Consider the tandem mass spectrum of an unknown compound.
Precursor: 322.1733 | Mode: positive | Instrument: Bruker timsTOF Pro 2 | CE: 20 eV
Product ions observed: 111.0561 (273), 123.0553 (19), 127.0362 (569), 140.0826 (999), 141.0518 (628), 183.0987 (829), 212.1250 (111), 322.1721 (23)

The [M+H]+ assignment implies a neutral mass of 322.1733 - 1.0073 = 321.1660 Da.
24 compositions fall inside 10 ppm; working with C17H21F2N3O (+2.4 ppm; RDBE 8).
Interpretation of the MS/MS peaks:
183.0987 C11H13F2+, loss of C6H9N3O
141.0518 C8H7F2+, loss of C9H15N3O
140.0826 C6H10N3O+, loss of C11H12F2
127.0362 C7H5F2+, loss of C10H17N3O
111.0561 C5H7N2O+, loss of C12H15F2N
Assigned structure CC(C)(C)C(NCc1nnc(C2CC2)o1)c1ccc(F)cc1F; molecular formula C17H21F2N3O.
